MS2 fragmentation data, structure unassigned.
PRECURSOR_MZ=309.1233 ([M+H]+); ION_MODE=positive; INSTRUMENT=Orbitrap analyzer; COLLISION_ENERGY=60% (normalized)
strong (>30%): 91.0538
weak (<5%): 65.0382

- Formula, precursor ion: C18H17N2O3+
- Label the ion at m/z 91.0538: C7H7+
- Deduce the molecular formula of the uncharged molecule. C18H16N2O3
- Hydrogen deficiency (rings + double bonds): 12
- Substructures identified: amide, methoxy, benzene ring
- Give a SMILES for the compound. COc1cccc2cc(C(N)=O)c(=NCc3ccccc3)oc12
